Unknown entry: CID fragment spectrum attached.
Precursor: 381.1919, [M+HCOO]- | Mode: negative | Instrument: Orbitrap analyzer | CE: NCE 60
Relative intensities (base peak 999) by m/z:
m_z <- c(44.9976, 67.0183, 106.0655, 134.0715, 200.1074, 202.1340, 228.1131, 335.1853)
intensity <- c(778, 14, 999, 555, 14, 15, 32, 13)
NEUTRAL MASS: 336.1950
PRECURSOR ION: C21H25N4O3-
FRAGMENTS: 228.1131 C13H14N3O-; 134.0715 C7H8N3-; 106.0655 C7H8N-
FORMULA: C20H24N4O
RDBE: 11
GROUPS: amide, aniline nitrogen, benzene ring, piperidine
SMILES: Cc1cccc(NC(=O)C2CCN(c3ccc(C4CC4)nn3)CC2)c1
